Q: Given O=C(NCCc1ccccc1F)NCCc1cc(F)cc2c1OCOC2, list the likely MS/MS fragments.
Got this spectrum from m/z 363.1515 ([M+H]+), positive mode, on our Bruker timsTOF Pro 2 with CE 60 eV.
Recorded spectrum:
msms = [(77.0383,22,"C6H5+"),(97.0450,5,"C6H6F+"),(102.0468,2,"C8H6+"),(103.0545,54,"C8H7+"),(121.0450,2,"C8H6F+"),(123.0608,100,"C8H8F+"),(151.0559,51,"C9H8FO+")]
